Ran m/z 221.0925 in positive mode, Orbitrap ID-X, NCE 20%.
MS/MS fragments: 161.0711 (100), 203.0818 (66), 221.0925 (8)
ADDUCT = [M+H]+
CANDIDATE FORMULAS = C11H12N2O3 (+2.0 ppm), C9H14F2N2S (+2.9 ppm), C8H13FN2O4 (-3.2 ppm)
FORMULA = C11H12N2O3
NEUTRAL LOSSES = H2O (water) to 203.0818, C2H4O2 (acetic acid) to 161.0711
SMILES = Cn1c(=O)n(CCC(=O)O)c2ccccc21
